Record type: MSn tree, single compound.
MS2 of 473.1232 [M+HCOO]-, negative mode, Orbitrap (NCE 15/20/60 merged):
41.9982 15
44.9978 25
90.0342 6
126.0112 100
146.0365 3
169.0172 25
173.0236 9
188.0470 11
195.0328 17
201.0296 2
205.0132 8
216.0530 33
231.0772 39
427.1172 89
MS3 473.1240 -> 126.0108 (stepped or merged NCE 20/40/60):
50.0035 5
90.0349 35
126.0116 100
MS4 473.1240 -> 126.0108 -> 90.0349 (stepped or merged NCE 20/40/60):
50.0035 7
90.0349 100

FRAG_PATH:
C22H22ClN4O6- -(C16H17N3O6)-> C6H5ClN- -(ClH)-> C6H4N-
Provide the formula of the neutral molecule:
C21H21ClN4O4
What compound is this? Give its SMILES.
COc1ccc(-c2ccc(=O)n(CCNC(=O)Nc3ccccc3Cl)n2)cc1OC
